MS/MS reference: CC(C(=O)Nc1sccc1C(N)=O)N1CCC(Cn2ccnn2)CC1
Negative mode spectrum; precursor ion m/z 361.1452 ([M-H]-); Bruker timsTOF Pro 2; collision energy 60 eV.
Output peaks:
**abundant, > 30 %** 97.0007 [C4H3NS-], 107.0250, 140.0060
**less abundant, 5–30 %** 92.0509 [C6H6N-], 106.0168, 123.9875 [C5H2NOS-]
Ion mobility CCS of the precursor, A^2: 182.5
